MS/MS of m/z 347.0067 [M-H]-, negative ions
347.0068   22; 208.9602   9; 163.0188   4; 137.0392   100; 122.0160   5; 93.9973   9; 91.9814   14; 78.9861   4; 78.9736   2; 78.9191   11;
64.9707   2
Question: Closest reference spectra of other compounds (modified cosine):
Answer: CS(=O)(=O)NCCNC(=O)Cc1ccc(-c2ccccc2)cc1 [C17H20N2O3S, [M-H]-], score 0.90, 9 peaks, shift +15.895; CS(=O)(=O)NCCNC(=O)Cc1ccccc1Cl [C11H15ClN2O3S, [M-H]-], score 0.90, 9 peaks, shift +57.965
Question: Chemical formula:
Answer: C12H17BrN2O3S
Question: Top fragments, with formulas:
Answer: 208.9602 C9H6BrO-; 137.0392 C3H9N2O2S-; 93.9973 CH4NO2S-; 91.9814 CH2NO2S-; 78.9191 Br-
Question: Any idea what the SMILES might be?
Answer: Cc1ccc(CC(=O)NCCNS(C)(=O)=O)cc1Br
Question: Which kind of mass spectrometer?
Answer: Bruker timsTOF Pro 2
Question: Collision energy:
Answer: stepped 20/40/60 eV
Question: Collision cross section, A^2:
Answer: 173.6
